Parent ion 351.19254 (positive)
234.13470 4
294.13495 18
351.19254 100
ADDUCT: [M+H]+
FORMULA: C19H22N6O
FRAGMENTS: 294.13495 C16H16N5O+, 234.13470 C11H16N5O+
RDBE: 12
SMILES: CN1CCN(c2cc(NC(=O)Cn3ccc4ccccc43)ncn2)CC1
INSTRUMENT: Orbitrap ID-X
COLLISION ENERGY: NCE 20
